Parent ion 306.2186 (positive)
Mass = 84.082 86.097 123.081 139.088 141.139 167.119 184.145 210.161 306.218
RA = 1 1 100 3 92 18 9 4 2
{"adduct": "[M+H]+", "neutral_mass": "305.2103", "candidate_formulas": "C14H28FN3O3 (-0.5 ppm), C15H32NO3P (-2.2 ppm), C17H27N3O2 (+3.3 ppm), C22H27N (-9.9 ppm); 10 CHNOPSFCl formulas within 10 ppm", "formula": "C17H27N3O2", "fragments": "210.161 C11H20N3O+, 184.145 C9H18N3O+, 167.119 C9H15N2O+, 141.139 C8H17N2+, 123.081 C8H11O+", "smiles": "Cc1cc(C(C)NC(=O)N2CCCN(C3CC3)CC2)c(C)o1", "name": "4-cyclopropyl-N-[1-(2,5-dimethylfuran-3-yl)ethyl]-1,4-diazepane-1-carboxamide", "instrument": "Bruker timsTOF Pro 2", "collision_energy": "20 eV", "ccs": "170.1"}
